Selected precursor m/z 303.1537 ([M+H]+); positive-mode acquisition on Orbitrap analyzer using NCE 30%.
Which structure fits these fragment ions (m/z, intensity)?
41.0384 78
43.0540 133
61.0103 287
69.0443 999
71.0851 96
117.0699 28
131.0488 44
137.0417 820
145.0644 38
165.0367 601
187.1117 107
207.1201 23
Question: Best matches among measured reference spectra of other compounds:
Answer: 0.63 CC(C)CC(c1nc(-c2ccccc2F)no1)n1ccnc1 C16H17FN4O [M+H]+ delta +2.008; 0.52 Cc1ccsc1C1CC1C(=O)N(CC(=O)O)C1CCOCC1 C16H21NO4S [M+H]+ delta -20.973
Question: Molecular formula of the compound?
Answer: C17H22N2OS
Question: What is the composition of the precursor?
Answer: C17H23N2OS+
Question: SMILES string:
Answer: CCCCCOc1ccccc1C(=CSC)n1ccnc1
Question: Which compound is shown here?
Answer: Neticonazole
